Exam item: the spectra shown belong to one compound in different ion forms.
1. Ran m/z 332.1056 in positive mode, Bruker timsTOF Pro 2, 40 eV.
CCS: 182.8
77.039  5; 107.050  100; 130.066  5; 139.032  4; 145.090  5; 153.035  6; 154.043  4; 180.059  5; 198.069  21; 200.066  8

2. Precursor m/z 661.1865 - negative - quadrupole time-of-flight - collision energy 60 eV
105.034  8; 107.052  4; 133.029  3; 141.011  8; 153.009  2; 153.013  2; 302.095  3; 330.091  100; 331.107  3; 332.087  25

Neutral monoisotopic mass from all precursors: 331.0983 from 332.1056 as [M+H]+, 331.0969 from 661.1865 as [2M-H]-.
FORMULA: C18H18ClNO3
FRAGMENTS: from the [M+H]+ precursor, 198.069 C10H13ClNO+; 180.059 C10H11ClN+; 130.066 C9H8N+; 107.050 C7H7O+; 77.039 C6H5+
SMILES: O=C(Cc1ccc(O)cc1)N1CCOC(c2ccc(Cl)cc2)C1
NAME: 1-[2-(4-chlorophenyl)morpholin-4-yl]-2-(4-hydroxyphenyl)ethan-1-one
